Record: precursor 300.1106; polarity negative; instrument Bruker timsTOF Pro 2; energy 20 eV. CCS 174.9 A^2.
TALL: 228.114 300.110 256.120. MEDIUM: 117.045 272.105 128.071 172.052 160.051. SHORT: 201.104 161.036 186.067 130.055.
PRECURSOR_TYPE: [M-H]-
Molecule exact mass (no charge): 301.1175
Any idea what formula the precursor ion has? C14H14N5O3-
Which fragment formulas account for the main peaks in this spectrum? 256.120 C13H14N5O-; 128.071 C6H10NO2-
Fragment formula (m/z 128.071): C6H10NO2-
Which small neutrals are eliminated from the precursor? CO2 (carbon dioxide) to 256.120
Formula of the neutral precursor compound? C14H15N5O3
What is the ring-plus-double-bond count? 10
Which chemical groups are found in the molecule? carboxylic acid, amide, benzene ring, piperidine
SMILES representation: c1cc(-n2cnnn2)ccc1C(=O)N1CCCC(C(=O)O)C1
